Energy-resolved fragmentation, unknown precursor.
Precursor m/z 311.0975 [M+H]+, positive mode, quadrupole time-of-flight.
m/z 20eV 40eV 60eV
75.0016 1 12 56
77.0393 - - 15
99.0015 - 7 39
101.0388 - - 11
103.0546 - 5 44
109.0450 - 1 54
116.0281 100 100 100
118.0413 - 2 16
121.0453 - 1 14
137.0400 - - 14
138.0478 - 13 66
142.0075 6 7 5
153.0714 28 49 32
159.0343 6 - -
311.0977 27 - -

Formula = C13H15FN4O2S
Smiles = COc1ccc(C(C)NC(=O)Nc2nnc(C)s2)cc1F
